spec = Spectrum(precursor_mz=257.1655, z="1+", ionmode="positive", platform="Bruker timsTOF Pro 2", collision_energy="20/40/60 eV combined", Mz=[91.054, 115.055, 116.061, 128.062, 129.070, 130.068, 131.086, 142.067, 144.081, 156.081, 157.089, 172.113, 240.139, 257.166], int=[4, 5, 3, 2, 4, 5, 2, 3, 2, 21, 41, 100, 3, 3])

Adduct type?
[M+H]+
What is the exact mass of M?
256.1576
Possible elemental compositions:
C16H20N2O (+2.6 ppm), C10H22F2N2O3 (-6.3 ppm), C9H17FN8 (+8.6 ppm); 10 CHNOPSFCl formulas within 10 ppm
Which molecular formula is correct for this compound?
C16H20N2O
If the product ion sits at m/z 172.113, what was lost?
C4H7NO
What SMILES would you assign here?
Cc1cccc2c(CCNC(=O)C3CC3)cn(C)c12
